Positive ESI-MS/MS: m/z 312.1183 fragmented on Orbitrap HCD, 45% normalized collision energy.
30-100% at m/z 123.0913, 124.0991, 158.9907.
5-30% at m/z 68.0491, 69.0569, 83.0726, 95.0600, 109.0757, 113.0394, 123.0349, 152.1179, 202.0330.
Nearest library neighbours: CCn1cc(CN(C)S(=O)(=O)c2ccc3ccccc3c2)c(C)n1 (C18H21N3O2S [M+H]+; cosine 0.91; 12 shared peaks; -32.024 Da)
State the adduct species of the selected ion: [M+H]+
Exact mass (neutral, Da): 311.1104
So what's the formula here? C14H18FN3O2S
The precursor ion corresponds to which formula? C14H19FN3O2S+
Which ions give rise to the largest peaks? 158.9907 C6H4FO2S+; 124.0991 C7H12N2+; 123.0913 C7H11N2+; 109.0757 C6H9N2+; 95.0600 C5H7N2+
Annotation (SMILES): N(C)(Cc1cn(CC)nc1C)S(=O)(=O)c1ccc(F)cc1
